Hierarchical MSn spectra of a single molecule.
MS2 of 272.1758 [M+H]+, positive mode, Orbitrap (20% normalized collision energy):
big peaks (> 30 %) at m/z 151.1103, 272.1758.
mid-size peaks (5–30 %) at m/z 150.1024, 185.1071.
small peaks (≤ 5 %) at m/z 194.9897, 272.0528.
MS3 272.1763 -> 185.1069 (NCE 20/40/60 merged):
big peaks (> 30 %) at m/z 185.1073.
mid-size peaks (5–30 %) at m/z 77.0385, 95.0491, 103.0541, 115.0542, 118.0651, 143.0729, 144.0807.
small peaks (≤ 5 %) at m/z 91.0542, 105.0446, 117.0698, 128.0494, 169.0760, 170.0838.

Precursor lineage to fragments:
C16H22N3O+ -(C4H9NO)-> C12H13N2+
Formula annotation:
C16H21N3O
Tentative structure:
Cc1nn(-c2ccccc2)c(C)c1CC(=O)NC(C)C
